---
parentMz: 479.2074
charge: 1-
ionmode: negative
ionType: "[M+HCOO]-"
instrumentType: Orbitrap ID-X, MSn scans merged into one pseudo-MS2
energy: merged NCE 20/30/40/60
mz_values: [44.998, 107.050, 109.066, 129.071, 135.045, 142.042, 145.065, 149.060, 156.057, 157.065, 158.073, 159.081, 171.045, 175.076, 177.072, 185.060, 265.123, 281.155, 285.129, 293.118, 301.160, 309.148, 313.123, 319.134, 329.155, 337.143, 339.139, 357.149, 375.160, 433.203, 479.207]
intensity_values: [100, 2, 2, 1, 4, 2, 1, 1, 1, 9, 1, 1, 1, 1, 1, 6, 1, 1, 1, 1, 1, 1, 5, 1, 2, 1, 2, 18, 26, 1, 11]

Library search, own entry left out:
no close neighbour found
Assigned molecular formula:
C24H31FO6
What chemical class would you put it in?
Hydroxysteroids
Name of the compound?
flunisolide
Inferred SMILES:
C12(C)C=CC(=O)C=C1C(F)CC1C2C(O)CC2(C)C1CC1OC(C)(C)OC12C(=O)CO
